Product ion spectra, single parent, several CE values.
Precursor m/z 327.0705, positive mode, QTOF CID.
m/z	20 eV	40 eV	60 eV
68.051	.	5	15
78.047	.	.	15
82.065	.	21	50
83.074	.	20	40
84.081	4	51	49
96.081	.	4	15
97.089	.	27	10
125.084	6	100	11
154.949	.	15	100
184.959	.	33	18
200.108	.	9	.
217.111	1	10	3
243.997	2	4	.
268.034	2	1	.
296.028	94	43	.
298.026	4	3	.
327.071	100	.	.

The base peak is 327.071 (C14H20BrN2O2+) when the collision energy is low and 154.949 (C6H4Br+) when it is high.
Adduct	[M+H]+
Fragments	296.028 C13H15BrNO2+, 184.959 C7H6BrO+, 154.949 C6H4Br+, 125.084 C7H11NO+, 97.089 C6H11N+, 96.081 C6H10N+, 84.081 C5H10N+, 83.074 C5H9N+
Formula	C14H19BrN2O2
Smiles	N(C)CC1CCCN1C(=O)COc1cccc(Br)c1
